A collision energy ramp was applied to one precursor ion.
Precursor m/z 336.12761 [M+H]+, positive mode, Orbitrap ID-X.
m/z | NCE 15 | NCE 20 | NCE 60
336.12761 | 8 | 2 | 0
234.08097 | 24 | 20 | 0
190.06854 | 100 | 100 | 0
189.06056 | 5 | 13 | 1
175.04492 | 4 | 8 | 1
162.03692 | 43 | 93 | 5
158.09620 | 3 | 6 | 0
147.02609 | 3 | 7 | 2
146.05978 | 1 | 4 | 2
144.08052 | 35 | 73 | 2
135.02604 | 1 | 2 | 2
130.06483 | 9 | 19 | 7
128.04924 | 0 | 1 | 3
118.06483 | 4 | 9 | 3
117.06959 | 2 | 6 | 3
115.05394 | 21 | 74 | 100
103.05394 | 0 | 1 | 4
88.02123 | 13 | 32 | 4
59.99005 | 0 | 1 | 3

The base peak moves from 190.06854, C11H12NS+, at the lowest energy to 115.05394, C9H7+, at the highest.
- Fragment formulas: 234.08097 C10H12N5S+; 190.06854 C11H12NS+; 189.06056 C11H11NS+; 144.08052 C10H10N+; 130.06483 C9H8N+; 115.05394 C9H7+; 88.02123 C3H6NS+
- Determine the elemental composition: C18H17N5S
- Structure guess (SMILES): C(#Cc1ccccc1)CNCCSc1nnnn1-c1ccccc1
